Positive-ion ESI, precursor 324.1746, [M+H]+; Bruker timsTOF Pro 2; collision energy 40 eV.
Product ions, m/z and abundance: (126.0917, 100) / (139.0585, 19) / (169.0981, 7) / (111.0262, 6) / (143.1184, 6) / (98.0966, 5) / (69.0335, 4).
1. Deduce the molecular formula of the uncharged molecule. C16H25N3O2S
2. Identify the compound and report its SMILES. Cc1ccc(CC(C)NC(=O)NC(C)CN2CCCC2=O)s1
